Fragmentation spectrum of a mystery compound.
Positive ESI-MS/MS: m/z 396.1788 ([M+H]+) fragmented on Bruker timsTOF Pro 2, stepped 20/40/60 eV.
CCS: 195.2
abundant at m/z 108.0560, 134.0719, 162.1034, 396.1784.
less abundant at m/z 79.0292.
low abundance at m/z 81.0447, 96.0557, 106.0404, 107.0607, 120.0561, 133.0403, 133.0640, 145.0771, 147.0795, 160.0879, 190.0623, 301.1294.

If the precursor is [M+H]+, then M = 396.1788 - 1.0073 = 395.1715 Da.
91 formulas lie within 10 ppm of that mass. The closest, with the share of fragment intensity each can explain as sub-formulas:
C16H22FN7O4 -0.5 ppm, 100%
C17H26N5O4P -1.8 ppm, 100%
C18H26ClN5O3 -2.3 ppm, 100%
C19H21N7O3 +2.4 ppm, 100%
Rather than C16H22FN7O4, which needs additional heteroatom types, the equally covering C19H21N7O3 is selected (+2.4 ppm, RDBE 13).
Given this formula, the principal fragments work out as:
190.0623 C9H8N3O2+, loss of C10H14N4O
162.1034 C9H12N3+, loss of C10H10N4O3
134.0719 C7H8N3+, loss of C12H14N4O3
108.0560 C5H6N3+, loss of C14H16N4O3
106.0404 C5H4N3+, loss of C14H18N4O3
96.0557 C4H6N3+, loss of C15H16N4O3
79.0292 C4H3N2+, loss of C15H19N5O3
Matched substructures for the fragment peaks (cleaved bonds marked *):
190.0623 *c1ccc2c(=O)n(C)c(=O)n(C)c2n1
162.1034 *C1CCCN(c2ncccn2)C1
96.0557 *N(*)c1ncccn1
79.0292 *c1ncccn1
We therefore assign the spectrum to N1(c2ncccn2)CCCC(NC(=O)c2ccc3c(=O)n(C)c(=O)n(C)c3n2)C1, a compound of formula C19H21N7O3.
